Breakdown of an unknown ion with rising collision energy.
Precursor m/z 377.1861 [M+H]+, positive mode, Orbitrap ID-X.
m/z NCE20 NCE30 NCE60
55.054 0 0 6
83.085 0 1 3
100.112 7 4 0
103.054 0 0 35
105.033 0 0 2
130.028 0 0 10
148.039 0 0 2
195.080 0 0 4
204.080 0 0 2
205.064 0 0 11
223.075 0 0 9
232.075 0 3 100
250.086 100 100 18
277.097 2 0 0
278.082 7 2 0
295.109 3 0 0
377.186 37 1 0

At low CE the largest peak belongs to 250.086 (C16H12NO2+); by high CE, 232.075 (C16H10NO+) is largest.
1. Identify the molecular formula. C23H24N2O3
2. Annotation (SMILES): O=C(NC1CCCCC1)C(Cc1ccccc1)N1C(=O)c2ccccc2C1=O
